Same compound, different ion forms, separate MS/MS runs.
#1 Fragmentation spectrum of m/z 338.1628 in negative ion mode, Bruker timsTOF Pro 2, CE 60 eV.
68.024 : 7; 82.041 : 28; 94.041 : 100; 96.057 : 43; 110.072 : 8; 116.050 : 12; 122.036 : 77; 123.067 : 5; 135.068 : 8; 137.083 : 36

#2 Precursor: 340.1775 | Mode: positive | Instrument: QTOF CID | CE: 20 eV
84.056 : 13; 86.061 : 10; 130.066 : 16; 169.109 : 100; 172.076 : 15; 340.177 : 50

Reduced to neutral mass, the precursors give 339.1701 from 338.1628 as [M-H]-; 339.1702 from 340.1775 as [M+H]+.
Q: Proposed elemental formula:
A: C18H21N5O2
Q: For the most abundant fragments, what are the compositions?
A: from the [M-H]- precursor, 137.083 C6H9N4-; 122.036 C5H4N3O-; 96.057 C4H6N3-; 94.041 C4H4N3-; 82.041 C3H4N3-
Q: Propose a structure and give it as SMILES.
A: Cn1ncnc1C1COCCN1C(=O)CCc1ccc2[nH]ccc2c1
